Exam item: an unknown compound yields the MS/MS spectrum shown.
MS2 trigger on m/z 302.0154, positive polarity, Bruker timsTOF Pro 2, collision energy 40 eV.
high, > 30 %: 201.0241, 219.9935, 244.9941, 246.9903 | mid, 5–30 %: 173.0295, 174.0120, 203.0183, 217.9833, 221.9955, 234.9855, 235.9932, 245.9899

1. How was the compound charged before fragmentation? [M+H]+
2. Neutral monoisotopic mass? 301.0077
3. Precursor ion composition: C14H9ClN3OS+
4. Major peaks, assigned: 244.9941 C12H6ClN2S+; 174.0120 C8H4N3S+
5. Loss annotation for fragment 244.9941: C2H3NO
6. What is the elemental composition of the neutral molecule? C14H8ClN3OS
7. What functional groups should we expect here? nitrile; benzene ring; thiophene; pyrimidine; aryl chloride
8. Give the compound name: 2-[5-(4-chlorophenyl)-4-oxo-3H,4H-thieno[2,3-d]pyrimidin-3-yl]acetonitrile
9. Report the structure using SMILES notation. N#CCn1cnc2scc(-c3ccc(Cl)cc3)c2c1=O
